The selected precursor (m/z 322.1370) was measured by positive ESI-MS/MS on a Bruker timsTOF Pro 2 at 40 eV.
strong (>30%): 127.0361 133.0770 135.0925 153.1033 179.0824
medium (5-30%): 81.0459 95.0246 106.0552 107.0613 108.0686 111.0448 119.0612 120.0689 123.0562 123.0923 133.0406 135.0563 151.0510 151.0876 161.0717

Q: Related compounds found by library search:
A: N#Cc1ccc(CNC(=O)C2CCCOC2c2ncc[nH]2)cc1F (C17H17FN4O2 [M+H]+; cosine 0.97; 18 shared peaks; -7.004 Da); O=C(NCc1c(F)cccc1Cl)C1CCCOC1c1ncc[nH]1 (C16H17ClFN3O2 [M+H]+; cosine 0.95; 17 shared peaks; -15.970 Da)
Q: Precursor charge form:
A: [M+H]+
Q: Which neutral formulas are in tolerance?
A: C16H17F2N3O2 (+2.6 ppm), C18H24ClNS (-6.5 ppm), C12H23ClF3NO3 (-6.6 ppm), C9H14F3N9O (+7.4 ppm), C14H25FNO2PS (-9.5 ppm); 42 CHNOPSFCl formulas within 10 ppm
Q: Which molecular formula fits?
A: C16H17F2N3O2
Q: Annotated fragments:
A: 179.0824 C9H11N2O2+; 151.0510 C7H7N2O2+; 127.0361 C7H5F2+; 111.0448 C6H7O2+; 108.0686 C6H8N2+
Q: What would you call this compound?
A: (2R,3R)-N-[(2,5-difluorophenyl)methyl]-2-(1H-imidazol-2-yl)oxane-3-carboxamide
Q: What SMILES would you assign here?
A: O=C(NCc1cc(F)ccc1F)C1CCCOC1c1ncc[nH]1
